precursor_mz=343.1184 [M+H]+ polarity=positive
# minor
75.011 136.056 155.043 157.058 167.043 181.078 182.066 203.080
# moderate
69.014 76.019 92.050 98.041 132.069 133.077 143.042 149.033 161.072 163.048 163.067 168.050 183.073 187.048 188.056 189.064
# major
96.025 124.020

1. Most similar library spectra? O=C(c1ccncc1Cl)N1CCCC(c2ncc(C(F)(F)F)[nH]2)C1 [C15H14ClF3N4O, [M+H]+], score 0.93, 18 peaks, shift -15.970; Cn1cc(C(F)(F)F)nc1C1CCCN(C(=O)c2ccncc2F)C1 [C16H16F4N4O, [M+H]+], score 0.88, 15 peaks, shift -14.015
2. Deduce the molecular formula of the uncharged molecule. C15H14F4N4O
3. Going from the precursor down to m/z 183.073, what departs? C6H6F2N2O
4. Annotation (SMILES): O=C(c1ccncc1F)N1CCCC(c2ncc(C(F)(F)F)[nH]2)C1
5. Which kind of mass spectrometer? Bruker timsTOF Pro 2
6. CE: 60 eV
7. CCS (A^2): 171.5
